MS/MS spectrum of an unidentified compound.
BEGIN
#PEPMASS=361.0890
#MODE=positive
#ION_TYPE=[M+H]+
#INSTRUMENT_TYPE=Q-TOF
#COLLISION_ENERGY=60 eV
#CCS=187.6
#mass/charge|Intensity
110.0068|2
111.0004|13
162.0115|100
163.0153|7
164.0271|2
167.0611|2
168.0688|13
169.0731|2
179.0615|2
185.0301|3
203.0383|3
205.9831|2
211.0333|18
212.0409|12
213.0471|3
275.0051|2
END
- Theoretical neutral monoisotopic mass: 360.0812
- Report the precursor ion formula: C17H18ClN4OS+
- Which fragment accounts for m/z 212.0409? C12H8N2S+
- Which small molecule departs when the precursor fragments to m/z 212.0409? C5H10ClN2O
- Elemental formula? C17H17ClN4OS
- Assigned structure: c1ccc(-n2nc(C)c3cc(C(=O)N4CCC(N)C4)sc32)c(Cl)c1
